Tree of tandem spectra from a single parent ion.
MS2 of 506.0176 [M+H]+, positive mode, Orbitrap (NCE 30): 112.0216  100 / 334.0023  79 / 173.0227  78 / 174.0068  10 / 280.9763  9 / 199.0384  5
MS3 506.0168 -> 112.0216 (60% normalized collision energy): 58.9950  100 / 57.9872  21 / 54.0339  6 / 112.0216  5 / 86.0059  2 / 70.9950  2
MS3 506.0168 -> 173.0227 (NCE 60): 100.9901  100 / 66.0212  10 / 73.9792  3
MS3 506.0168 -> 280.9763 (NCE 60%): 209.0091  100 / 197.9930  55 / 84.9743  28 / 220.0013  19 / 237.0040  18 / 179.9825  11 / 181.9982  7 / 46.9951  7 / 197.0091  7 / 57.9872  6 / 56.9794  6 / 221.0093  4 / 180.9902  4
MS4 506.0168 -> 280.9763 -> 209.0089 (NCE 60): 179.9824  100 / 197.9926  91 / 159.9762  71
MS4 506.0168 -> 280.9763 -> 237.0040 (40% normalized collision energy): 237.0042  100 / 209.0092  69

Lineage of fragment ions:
C17H13Cl2F3N7O2S+ -(C12H7Cl2F3N6O2)-> C5H6NS+
C17H13Cl2F3N7O2S+ -(C12H7ClF3N3OS)-> C5H6ClN4O+
FORMULA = C17H12Cl2F3N7O2S
CLASS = Pyrimidines and pyrimidine derivatives
SMILES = CC(NC(=O)c1ncnc(N)c1Cl)c1ncc(C(=O)Nc2cc(C(F)(F)F)c(Cl)cn2)s1
